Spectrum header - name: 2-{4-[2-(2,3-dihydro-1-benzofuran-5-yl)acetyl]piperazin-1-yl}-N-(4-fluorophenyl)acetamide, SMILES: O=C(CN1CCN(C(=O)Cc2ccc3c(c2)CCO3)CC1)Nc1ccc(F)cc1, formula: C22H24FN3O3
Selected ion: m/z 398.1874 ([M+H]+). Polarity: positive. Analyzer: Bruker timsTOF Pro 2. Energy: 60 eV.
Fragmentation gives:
70.0654 76 C4H8N+
77.0391 50 C6H5+
79.0545 64 C6H7+
84.0685 34 C4H8N2+
99.0921 371 C5H11N2+
103.0545 38 C8H7+
105.0704 110 C8H9+
133.0654 999 C9H9O+
